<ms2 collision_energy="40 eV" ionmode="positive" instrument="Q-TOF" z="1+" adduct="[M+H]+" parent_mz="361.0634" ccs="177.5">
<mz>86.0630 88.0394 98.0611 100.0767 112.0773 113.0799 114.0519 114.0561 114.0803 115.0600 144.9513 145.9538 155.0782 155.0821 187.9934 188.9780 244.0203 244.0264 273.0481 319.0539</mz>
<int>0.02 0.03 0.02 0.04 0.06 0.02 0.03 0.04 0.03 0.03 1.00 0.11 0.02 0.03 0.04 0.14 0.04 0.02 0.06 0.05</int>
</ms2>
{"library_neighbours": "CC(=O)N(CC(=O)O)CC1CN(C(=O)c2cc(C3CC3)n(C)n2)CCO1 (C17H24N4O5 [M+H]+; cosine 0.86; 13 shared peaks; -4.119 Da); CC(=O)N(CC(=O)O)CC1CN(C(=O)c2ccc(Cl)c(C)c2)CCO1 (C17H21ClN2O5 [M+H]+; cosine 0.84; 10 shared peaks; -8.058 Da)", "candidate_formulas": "C13H22Cl2O5S (-1.0 ppm), C18H14F2N2S2 (-1.5 ppm), C14H17ClN2O5S (+4.0 ppm), C7H17ClF4N6S2 (-5.4 ppm), C17H10F6O2 (-6.6 ppm); 157 CHNOPSFCl formulas within 10 ppm", "formula": "C14H17ClN2O5S", "diagnostic_ions": "100.0767 = methylene-morpholinium", "smiles": "CC(=O)N(CC(=O)O)CC1CN(C(=O)c2ccc(Cl)s2)CCO1"}
